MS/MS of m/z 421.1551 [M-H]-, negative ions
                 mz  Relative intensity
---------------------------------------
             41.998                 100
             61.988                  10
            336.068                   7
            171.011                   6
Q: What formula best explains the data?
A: C19H26N4O5S
Q: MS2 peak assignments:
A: 171.011 C7H7O3S-; 41.998 CNO-
Q: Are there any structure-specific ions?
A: 41.998 = cyanate
Q: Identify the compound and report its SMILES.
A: CCN1CCCC1CNC(=O)c1nc(CCS(=O)(=O)c2ccc(OC)cc2)no1
Q: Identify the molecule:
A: N-[(1-ETHYLPYRROLIDIN-2-YL)METHYL]-3-[2-(4-METHOXYBENZENESULFONYL)ETHYL]-1,2,4-OXADIAZOLE-5-CARBOXAMIDE
Q: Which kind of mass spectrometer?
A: Orbitrap ID-X
Q: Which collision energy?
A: NCE 20%
